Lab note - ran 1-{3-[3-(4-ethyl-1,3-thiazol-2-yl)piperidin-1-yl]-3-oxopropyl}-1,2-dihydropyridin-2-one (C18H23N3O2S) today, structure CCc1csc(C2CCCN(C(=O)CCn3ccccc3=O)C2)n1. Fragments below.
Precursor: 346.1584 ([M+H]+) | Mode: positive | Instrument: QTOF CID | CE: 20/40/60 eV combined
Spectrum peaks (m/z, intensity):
78.035|2%;84.082|3%;96.045|29%;114.038|3%;126.038|3%;140.053|5%;
150.055|41%;151.053|5%;164.053|5%;165.061|12%;168.085|8%;180.085|70%;
197.111|5%;251.122|100%;346.160|7%
